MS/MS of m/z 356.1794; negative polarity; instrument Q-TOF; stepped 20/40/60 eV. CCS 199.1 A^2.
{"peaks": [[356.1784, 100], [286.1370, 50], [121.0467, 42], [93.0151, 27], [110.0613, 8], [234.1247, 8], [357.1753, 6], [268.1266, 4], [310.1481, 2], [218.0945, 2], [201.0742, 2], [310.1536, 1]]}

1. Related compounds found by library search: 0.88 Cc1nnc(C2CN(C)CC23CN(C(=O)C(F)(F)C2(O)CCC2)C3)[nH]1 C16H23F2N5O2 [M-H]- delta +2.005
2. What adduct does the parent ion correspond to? [M-H]-
3. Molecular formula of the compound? C17H25F2N3O3
4. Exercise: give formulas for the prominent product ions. 286.1370 C13H18F2N3O2-, 121.0467 C5H7F2O-, 93.0151 C6H2F-
5. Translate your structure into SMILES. CCn1ccnc1C(NC(=O)C(F)(F)C1(O)CCC1)C1CCOCC1
